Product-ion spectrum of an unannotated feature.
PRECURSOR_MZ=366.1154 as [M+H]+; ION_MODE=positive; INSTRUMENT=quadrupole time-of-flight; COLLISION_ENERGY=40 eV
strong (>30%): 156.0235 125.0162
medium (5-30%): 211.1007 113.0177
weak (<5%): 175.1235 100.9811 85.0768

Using [M+H]+, the arithmetic 366.1154 - 1.0073 gives 365.1081 Da for M.
Exam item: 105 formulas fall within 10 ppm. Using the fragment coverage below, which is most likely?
C11H17F2N7O3S -0.1 ppm, 100%
C13H23N3O5S2 +0.6 ppm, 100%
C16H20ClN5OS +1.1 ppm, 100%
C9H19F3N5O5P +1.5 ppm, 100%
C14H19N7OS2 -3.1 ppm, 100%
Coverage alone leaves C16H20ClN5OS and C13H23N3O5S2 tied. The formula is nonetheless C16H20ClN5OS (+1.1 ppm, RDBE 9).
Consistent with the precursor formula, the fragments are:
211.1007 C9H15N4S+, loss of C7H6ClNO
156.0235 C5H6N3OS+, loss of C11H15ClN2
113.0177 C4H5N2S+, loss of C12H16ClN3O
85.0768 C4H9N2+, loss of C12H12ClN3OS
Thus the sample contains 4-[(4-chlorophenyl)methyl]-N-(5-ethyl-1,3,4-thiadiazol-2-yl)piperazine-1-carboxamide (C16H20ClN5OS), drawn as CCc1nnc(NC(=O)N2CCN(Cc3ccc(Cl)cc3)CC2)s1.
